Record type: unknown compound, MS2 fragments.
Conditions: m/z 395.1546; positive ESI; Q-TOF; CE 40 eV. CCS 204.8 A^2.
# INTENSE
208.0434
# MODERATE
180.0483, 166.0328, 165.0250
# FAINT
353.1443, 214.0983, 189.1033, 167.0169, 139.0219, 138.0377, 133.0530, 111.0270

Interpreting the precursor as [M+H]+ gives M = 395.1546 - 1.0073, i.e. 394.1473 Da.
Formula: C21H22N4O2S, +2.5 ppm, RDBE 13 (one of 143 candidates at 10 ppm).
Given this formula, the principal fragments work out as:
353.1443 C19H21N4OS+, loss of ketene (C2H2O)
208.0434 C10H10NO2S+, loss of C11H13N3
180.0483 C9H10NOS+, loss of C12H13N3O
166.0328 C8H8NOS+, loss of C13H15N3O
138.0377 C7H8NS+, loss of C14H15N3O2
Cleaved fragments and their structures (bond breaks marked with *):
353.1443 *Nc1ccc(C(=O)Nc2cc(-c3ccccc3C)nn2C)cc1SC
208.0434 *C(=O)c1ccc(NC(C)=O)c(SC)c1
180.0483 *c1ccc(NC(C)=O)c(SC)c1
138.0377 *Nc1ccc(*)cc1SC
Taken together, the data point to 4-acetamido-N-[1-methyl-3-(2-methylphenyl)-1H-pyrazol-5-yl]-3-(methylsulfanyl)benzamide (C21H22N4O2S; CSc1cc(C(=O)Nc2cc(-c3ccccc3C)nn2C)ccc1NC(C)=O).
